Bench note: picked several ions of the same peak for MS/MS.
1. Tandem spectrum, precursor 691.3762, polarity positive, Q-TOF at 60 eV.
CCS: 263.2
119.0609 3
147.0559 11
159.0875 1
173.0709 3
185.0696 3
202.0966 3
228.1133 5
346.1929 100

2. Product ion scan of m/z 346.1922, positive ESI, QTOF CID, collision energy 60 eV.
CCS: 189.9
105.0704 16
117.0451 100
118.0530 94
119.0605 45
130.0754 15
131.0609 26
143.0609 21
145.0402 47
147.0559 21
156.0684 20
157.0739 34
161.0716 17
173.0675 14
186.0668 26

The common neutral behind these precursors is 345.1845 from 691.3762 as [2M+H]+; 345.1849 from 346.1922 as [M+H]+.
1. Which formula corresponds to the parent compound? C22H23N3O
2. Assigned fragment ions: from the [2M+H]+ precursor, 346.1929 C22H24N3O+; 228.1133 C13H14N3O+; 202.0966 C11H12N3O+; 147.0559 C8H7N2O+; 119.0609 C7H7N2+
3. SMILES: Cc1ccccc1C1CC(N(C(=O)c2cnc3cc[nH]c3c2)C2CC2)C1
